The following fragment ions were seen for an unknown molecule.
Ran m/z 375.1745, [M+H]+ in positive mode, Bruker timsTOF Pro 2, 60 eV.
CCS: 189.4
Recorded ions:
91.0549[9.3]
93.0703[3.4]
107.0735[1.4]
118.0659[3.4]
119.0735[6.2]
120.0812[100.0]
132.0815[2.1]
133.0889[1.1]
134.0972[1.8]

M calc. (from [M+H]+): 375.1745 - 1.0073 = 374.1672 Da
Taking C20H26N2O3S from the 90 candidates at 10 ppm (+2.2 ppm error, RDBE 9).
MS2 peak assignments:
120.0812 C8H10N+, loss of C12H17NO3S
119.0735 C8H9N+, loss of C12H18NO3S
118.0659 C8H8N+, loss of C12H19NO3S
93.0703 C7H9+, loss of C13H18N2O3S
91.0549 C7H7+, loss of C13H20N2O3S
Annotated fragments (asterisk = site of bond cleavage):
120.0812 *CN(*)c1ccc(C)cc1
119.0735 *CN(*)c1ccc(C)cc1
118.0659 *CN(*)c1ccc(C)cc1
This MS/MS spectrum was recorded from CCCNC(=O)CCN(c1ccc(C)cc1)S(=O)(=O)c1ccc(C)cc1, which has the formula C20H26N2O3S.
